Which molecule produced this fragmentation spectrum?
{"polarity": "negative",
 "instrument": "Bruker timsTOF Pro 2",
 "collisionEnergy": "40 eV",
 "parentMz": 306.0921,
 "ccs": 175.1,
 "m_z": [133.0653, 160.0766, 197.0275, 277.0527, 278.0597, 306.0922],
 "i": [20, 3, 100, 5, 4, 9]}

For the [M-H]- case the neutral comes to 306.0921 + 1.0073 = 307.0994 Da.
Candidates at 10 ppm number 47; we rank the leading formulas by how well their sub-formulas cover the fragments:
C12H11F2N7O +0.2 ppm, 100%
C14H14F5NO -0.6 ppm, 100%
C14H17N3O3S +1.0 ppm, 100%
C22H13NO -1.1 ppm, 100%
C11H15F2N3O5 +4.6 ppm, 100%
Both C14H17N3O3S and C22H13NO annotate the same product ions, yet the formula is C14H17N3O3S (+1.0 ppm, RDBE 8).
Annotated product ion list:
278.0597 C12H12N3O3S-, loss of ethylene (C2H4)
277.0527 C12H11N3O3S-, loss of C2H5
197.0275 C9H9O3S-, loss of C5H7N3
133.0653 C9H9O-, loss of C5H7N3O2S
The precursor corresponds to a C14H17N3O3S species with structure CCn1cc(NS(=O)(=O)c2ccc3c(c2)CC(C)O3)cn1.
